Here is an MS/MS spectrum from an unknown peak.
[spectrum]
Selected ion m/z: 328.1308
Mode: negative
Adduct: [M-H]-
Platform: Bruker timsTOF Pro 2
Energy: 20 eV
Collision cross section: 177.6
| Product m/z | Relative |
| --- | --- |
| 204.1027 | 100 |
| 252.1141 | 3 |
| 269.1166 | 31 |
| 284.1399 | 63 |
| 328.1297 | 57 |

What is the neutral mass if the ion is [M-H]-? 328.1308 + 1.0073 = 329.1381 Da.
45 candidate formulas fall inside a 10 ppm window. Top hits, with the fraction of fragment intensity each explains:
C10H19N9O2S -0.5 ppm, 100%
C11H25Cl2N5O2 -1.4 ppm, 100%
C17H19N3O4 +1.6 ppm, 100%
Result: C17H19N3O4 (+1.6 ppm, RDBE 10). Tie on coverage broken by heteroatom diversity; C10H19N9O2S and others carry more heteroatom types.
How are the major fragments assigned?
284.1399 C16H18N3O2-, loss of carbon dioxide (CO2)
204.1027 C12H14NO2-, loss of C5H4N2O2
The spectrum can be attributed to 2-{3-[1-(3-methoxy-4-methylphenyl)cyclopropaneamido]-1H-pyrazol-1-yl}acetic acid, C17H19N3O4, COc1cc(C2(C(=O)Nc3ccn(CC(=O)O)n3)CC2)ccc1C.
